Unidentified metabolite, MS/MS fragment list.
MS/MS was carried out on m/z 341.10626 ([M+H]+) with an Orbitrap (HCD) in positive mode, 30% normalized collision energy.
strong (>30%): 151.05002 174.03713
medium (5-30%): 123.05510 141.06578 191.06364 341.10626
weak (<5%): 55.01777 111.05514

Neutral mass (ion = [M+H]+): 341.10626 - 1.0073 = 340.0990 Da.
formula_candidates=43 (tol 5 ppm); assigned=C17H16N4O2S; error=-1.2 ppm; rdbe=12
My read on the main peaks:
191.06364 C10H11N2S+, loss of C7H6N2O2
174.03713 C10H8NS+, loss of C7H9N3O2
151.05002 C7H7N2O2+, loss of C10H10N2S
123.05510 C6H7N2O+, loss of C11H10N2OS
It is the C17H16N4O2S compound drawn as Cc1cc(=O)n(CC(=O)NCc2cccnc2-c2cccs2)cn1.
